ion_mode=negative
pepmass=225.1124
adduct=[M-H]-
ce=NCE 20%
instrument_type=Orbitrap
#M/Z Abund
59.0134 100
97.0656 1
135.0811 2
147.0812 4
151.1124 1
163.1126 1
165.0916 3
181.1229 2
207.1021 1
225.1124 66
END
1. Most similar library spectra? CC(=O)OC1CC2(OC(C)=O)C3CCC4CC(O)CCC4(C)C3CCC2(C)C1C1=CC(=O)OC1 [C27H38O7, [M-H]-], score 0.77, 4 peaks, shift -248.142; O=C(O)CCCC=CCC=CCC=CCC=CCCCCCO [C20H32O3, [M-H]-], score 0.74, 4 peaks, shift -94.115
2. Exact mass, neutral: 226.1205
3. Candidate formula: C12H18O4
4. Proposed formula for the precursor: C12H17O4-
5. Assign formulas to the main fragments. 165.0916 C10H13O2-, 147.0812 C10H11O-, 59.0134 C2H3O2-
6. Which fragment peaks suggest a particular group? 59.0134 = acetate or sugar cross-ring ion
7. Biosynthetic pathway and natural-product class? Fatty acids / Octadecanoids
8. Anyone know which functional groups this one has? carboxylic acid; ketone; alcohol
9. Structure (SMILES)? C(=O)(O)CC1CCC(=O)C1CC=CCCO
10. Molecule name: 12-hydroxyjasmonic acid
